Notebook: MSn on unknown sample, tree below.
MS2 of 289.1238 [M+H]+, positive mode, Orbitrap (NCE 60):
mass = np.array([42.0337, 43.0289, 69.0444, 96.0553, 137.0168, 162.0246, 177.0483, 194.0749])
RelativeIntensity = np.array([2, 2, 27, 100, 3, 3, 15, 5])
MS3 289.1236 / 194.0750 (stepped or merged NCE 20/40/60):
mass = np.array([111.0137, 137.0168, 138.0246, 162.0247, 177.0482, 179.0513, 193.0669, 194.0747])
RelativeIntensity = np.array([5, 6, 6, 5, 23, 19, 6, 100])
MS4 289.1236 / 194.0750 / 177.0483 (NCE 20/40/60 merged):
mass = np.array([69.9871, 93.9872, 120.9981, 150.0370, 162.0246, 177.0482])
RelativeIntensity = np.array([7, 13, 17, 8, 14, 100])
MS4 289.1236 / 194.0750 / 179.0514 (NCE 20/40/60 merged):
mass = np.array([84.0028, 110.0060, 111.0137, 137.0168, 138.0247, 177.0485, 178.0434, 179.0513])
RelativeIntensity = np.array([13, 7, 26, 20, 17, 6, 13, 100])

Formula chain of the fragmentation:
C13H17N6S+, minus C4H5N3 gives C9H12N3S+, minus H3N gives C9H9N2S+
C13H17N6S+, minus C4H5N3 gives C9H12N3S+, minus CH3 gives C8H9N3S+
Which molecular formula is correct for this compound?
C13H16N6S
Canonical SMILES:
CCc1cc2c(NCc3cnn(C)n3)nc(C)nc2s1
